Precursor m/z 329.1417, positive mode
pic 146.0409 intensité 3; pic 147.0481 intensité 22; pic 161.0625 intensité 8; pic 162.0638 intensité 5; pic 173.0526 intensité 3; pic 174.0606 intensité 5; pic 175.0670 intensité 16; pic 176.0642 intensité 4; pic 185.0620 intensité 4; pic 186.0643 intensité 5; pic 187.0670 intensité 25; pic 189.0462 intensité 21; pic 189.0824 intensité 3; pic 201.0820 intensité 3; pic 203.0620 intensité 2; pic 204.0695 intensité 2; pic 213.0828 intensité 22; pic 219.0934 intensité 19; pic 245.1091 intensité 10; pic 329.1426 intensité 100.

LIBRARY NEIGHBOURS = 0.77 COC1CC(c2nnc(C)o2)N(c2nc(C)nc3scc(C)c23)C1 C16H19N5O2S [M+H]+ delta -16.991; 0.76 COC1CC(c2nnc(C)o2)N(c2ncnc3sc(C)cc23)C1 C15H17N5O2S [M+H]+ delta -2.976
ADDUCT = [M+H]+
FORMULA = C17H17FN4O2
RDBE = 11
SMILES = COC1CC(c2nnc(C)o2)N(c2ccnc3cc(F)ccc23)C1
INSTRUMENT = Bruker timsTOF Pro 2
COLLISION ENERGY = 20/40/60 eV combined
CCS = 174.9
